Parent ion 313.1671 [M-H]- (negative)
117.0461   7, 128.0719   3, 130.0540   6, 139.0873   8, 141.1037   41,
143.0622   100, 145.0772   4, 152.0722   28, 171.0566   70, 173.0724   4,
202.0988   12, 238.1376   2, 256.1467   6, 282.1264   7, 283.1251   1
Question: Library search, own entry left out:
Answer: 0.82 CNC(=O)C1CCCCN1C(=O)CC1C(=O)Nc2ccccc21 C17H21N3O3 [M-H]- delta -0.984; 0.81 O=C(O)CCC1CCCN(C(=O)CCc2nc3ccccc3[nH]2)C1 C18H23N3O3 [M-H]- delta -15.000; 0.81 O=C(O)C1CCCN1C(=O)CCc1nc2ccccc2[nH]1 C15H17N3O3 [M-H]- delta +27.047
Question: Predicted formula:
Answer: C17H22N4O2
Question: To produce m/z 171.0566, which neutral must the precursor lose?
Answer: C7H14N2O
Question: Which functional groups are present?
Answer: amide, benzene ring, piperidine, imidazole
Question: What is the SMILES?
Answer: CNC(=O)C1CCCCN1C(=O)CCc1nc2ccccc2[nH]1
Question: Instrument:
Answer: Bruker timsTOF Pro 2
Question: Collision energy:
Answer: 40 eV
Question: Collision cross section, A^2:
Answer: 171.5
